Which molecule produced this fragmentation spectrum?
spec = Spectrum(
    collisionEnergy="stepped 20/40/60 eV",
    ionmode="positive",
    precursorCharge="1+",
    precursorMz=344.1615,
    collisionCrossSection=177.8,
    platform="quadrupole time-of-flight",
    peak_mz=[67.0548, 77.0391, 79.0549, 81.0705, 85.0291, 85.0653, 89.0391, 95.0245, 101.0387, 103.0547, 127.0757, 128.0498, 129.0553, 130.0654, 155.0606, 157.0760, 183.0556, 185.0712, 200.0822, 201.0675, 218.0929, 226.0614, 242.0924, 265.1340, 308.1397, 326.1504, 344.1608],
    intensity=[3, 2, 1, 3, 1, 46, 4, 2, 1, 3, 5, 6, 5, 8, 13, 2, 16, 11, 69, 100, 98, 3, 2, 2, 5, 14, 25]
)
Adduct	[M+H]+
Formula	C18H21N3O4
Groups	carboxylic acid, amide, benzene ring, pyrazole
Name	1-(3-{[2-(oxan-2-yl)acetamido]methyl}phenyl)-1H-pyrazole-3-carboxylic acid
Smiles	c1c(CNC(=O)CC2CCCCO2)cccc1-n1ccc(C(=O)O)n1
